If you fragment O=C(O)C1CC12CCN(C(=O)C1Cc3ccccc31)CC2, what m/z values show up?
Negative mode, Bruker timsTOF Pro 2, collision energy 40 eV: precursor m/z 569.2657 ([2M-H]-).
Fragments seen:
152.072 ... 0.023 C8H10NO2-
154.088 ... 0.184 C8H12NO2-
240.140 ... 0.097 C16H18NO-
284.130 ... 1.000 C17H18NO3-
Ion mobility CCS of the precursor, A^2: 234.1
